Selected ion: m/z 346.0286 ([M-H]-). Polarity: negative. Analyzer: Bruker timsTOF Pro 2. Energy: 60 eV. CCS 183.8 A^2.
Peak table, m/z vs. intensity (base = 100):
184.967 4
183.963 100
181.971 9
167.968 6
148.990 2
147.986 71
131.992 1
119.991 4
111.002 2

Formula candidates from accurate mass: C14H13F3NO2PS (+0.6 ppm), C13H10ClN7OS (+0.8 ppm), C15H10FN3O4S (-5.0 ppm), C10H11Cl2F4N5 (+9.0 ppm); 115 CHNOPSFCl formulas within 10 ppm. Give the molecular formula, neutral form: C13H10ClN7OS. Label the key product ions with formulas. 183.963 C7H3ClNOS-; 167.968 C7H3ClNS-; 147.986 C7H2NOS-. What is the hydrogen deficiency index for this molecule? 12. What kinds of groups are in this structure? amide; benzene ring; aryl chloride. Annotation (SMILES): Cn1nnnc1Sc1ccc(Cl)cc1NC(=O)c1cnccn1.
